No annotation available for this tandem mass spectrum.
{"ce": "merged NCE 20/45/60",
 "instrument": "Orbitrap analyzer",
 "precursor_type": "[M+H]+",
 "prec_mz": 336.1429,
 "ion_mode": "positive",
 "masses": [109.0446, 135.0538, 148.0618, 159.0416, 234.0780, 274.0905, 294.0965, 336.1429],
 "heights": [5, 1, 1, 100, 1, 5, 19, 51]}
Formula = C16H16F3N5
Name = Longdaysin
Smiles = CC(C)n1cnc2c(NCc3cccc(C(F)(F)F)c3)ncnc21
